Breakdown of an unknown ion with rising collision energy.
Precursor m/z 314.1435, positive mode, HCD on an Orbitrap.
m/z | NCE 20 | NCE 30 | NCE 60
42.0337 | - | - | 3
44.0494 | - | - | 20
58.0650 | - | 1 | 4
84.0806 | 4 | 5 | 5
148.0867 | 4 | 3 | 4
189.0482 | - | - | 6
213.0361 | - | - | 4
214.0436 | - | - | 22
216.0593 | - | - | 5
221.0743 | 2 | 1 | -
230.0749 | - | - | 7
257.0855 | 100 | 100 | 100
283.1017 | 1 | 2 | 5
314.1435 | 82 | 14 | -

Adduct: [M+H]+
Fragments: 257.0855 C13H13N4S+; 214.0436 C11H8N3S+; 44.0494 C2H6N+
Formula: C16H19N5S
Smiles: Cc1cc(C)c2c(n1)sc1c(N3CCN(C)CC3)ncnc12
